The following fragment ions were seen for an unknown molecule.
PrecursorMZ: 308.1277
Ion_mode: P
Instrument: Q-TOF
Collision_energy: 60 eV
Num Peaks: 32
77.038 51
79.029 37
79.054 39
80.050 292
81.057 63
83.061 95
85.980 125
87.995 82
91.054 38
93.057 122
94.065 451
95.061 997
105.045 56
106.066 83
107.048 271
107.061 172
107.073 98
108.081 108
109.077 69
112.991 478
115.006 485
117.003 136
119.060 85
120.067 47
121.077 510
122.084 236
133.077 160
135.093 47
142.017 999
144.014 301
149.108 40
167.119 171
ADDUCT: [M+H]+
FORMULA: C14H18ClN5O
SMILES: n1cc(Cl)cnc1NCC1CCCOC1c1cnn(C)c1
